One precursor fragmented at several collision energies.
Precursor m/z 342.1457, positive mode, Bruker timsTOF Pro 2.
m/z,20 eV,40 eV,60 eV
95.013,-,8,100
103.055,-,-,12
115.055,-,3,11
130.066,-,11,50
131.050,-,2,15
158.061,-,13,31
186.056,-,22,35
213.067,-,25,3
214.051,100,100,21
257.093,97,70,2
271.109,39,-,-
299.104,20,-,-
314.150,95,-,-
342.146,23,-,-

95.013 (C5H3O2+) becomes the base peak at high energy, while 214.051 (C12H8NO3+) holds that role at low energy.
1. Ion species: [M+H]+
2. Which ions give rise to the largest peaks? 314.150 C17H20N3O3+, 299.104 C16H15N2O4+, 271.109 C15H15N2O3+, 257.093 C14H13N2O3+, 214.051 C12H8NO3+, 213.067 C12H9N2O2+, 186.056 C11H8NO2+, 158.061 C10H8NO+
3. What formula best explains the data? C18H19N3O4
4. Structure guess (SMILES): CC1(C)C(=O)NCCN1C(=O)c1cccc(NC(=O)c2ccco2)c1
